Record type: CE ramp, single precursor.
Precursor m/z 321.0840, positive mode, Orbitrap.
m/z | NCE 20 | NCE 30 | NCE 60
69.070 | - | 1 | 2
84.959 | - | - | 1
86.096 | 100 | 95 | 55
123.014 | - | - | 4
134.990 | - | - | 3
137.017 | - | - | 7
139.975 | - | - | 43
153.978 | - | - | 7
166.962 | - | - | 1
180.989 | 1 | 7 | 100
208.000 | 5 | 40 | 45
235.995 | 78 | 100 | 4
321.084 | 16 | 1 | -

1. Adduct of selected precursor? [M+H]+
2. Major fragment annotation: 235.995 C9H6N3OS2+; 208.000 C8H6N3S2+; 86.096 C5H12N+
3. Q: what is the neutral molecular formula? C14H16N4OS2
4. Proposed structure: Oc1c(C(c2ccsc2)N2CCCCC2)sc2ncnn12
